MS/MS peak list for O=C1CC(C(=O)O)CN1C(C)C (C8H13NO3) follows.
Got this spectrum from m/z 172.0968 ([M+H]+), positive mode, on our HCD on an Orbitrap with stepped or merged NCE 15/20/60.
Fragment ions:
Low, 0-5%: 43.054 [C3H7+], 55.018 [C3H3O+], 72.080 [C4H10N+]. Mid, 5-30%: 41.038 [C3H5+], 56.049 [C3H6N+], 84.044 [C4H6NO+]. High, 30-100%: 130.050 [C5H8NO3+], 172.097 [C8H14NO3+].
